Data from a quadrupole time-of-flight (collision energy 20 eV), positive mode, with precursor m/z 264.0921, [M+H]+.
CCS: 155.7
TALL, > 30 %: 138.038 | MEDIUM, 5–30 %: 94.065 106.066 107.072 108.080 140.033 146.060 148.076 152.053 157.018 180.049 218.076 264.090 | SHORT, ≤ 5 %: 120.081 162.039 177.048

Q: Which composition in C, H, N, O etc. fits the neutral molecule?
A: C11H13N5OS
Q: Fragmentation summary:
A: 180.049 C9H10NOS+; 157.018 C4H5N4OS+; 138.038 C7H8NS+
Q: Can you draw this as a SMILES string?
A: Cc1ccccc1NC(=O)CSc1nnnn1C
